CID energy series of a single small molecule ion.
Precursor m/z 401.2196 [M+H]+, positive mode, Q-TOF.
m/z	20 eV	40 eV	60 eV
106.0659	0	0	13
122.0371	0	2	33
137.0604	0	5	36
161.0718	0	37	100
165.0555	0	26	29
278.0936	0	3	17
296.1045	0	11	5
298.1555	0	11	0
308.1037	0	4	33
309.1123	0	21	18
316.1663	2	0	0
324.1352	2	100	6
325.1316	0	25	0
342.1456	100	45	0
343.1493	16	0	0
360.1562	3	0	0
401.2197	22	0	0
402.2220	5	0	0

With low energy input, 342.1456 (C18H20N3O4+) is the prominent product ion; with high energy input, 161.0718 (C9H9N2O+) is.
From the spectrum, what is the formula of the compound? C21H28N4O4. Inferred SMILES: COc1cc(OC)cc(C(=O)NCC2CCn3ncc(C(=O)NC(C)C)c3C2)c1.
